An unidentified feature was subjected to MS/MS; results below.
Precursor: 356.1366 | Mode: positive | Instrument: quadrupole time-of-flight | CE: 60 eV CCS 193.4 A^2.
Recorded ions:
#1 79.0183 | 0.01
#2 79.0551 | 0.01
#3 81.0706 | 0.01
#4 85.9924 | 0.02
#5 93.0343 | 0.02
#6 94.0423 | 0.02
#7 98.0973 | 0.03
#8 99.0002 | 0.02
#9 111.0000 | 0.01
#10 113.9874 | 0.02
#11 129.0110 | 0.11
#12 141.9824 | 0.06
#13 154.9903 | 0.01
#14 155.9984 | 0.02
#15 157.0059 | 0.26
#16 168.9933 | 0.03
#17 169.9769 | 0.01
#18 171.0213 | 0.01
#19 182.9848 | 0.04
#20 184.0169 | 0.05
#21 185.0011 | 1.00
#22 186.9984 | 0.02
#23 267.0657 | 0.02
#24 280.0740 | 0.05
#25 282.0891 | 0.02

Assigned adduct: [M+H]+. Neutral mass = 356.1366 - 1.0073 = 355.1293 Da.
Against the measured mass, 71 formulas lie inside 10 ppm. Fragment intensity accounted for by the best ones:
C13H24F2N3O2PS -0.5 ppm, 99%
C12H20F3N5O2S +1.0 ppm, 99%
C16H22ClN3O4 -1.6 ppm, 97%
C14H21N5O4S -5.9 ppm, 98%
On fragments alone C16H22ClN3O4 and C12H20F3N5O2S are a draw. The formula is C16H22ClN3O4 (-1.6 ppm, RDBE 7).
Which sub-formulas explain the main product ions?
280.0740 C14H15ClNO3+, loss of C2H8N2O
185.0011 C8H6ClO3+, loss of C8H17N3O
184.0169 C8H7ClNO2+, loss of C8H16N2O2
157.0059 C7H6ClO2+, loss of C9H17N3O2
129.0110 C6H6ClO+, loss of C10H17N3O3
The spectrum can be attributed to 2-{4-[2-(aminomethyl)piperidine-1-carbonyl]-2-chloro-6-methoxyphenoxy}acetamide, C16H22ClN3O4, C(N)C1CCCCN1C(=O)c1cc(Cl)c(OCC(N)=O)c(OC)c1.
